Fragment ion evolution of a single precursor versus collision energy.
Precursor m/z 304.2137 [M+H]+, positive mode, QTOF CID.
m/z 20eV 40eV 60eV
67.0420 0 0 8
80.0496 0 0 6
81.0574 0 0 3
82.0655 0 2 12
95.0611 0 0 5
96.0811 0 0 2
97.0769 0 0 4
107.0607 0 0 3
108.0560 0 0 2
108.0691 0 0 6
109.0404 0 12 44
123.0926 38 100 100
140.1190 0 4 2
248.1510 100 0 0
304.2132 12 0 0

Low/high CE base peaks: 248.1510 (C12H18N5O+) / 123.0926 (C7H11N2+).
Annotate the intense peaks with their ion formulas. 248.1510 C12H18N5O+, 123.0926 C7H11N2+, 109.0404 C5H5N2O+
From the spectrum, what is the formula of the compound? C16H25N5O
Can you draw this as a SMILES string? Cc1n[nH]c(C)c1CCNC(=O)c1cc(C)n(C(C)(C)C)n1
Identified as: 1-tert-butyl-N-[2-(3,5-dimethyl-1H-pyrazol-4-yl)ethyl]-5-methyl-1H-pyrazole-3-carboxamide
